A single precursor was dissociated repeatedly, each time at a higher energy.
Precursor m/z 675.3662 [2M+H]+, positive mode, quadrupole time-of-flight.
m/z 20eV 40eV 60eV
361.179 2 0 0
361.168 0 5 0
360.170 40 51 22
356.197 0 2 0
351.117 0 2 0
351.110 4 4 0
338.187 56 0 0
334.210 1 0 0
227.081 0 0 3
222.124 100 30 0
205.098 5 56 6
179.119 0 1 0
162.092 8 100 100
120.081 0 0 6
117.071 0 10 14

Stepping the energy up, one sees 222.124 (C11H16N3O2+) lose its lead to 162.092 (C10H12NO+).
FRAGMENTS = 338.187 C20H24N3O2+, 222.124 C11H16N3O2+, 205.098 C11H13N2O2+, 162.092 C10H12NO+, 117.071 C9H9+
FORMULA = C20H23N3O2
SMILES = CC(=O)Nc1cccc(C(C)NC(=O)NC2CCc3ccccc32)c1
